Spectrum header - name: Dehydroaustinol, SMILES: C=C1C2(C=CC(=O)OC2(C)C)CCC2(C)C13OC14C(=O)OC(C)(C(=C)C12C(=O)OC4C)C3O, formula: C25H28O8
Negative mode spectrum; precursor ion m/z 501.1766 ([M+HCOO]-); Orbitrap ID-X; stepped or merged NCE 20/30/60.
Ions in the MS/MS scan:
44.998/40.0,
85.029/11.7,
117.019/23.9,
161.097/7.3,
179.071/7.6,
189.128/7.1,
267.174/13.0,
305.189/7.4,
309.148/7.9,
311.163/35.4,
323.199/12.3,
355.152/29.9,
367.189/71.5,
411.179/28.9,
455.169/100.0,
501.174/8.6
